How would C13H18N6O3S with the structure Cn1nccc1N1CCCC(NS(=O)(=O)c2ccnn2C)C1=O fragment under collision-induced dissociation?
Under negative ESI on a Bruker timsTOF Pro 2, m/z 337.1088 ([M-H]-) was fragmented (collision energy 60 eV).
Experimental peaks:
+++ >30%:
77.966 [NO2S-] 81.046 [C4H5N2-] 96.057 [C4H6N3-] 145.008 [C4H5N2O2S-] 160.019
++ 5-30%:
81.034 [C5H5O-]
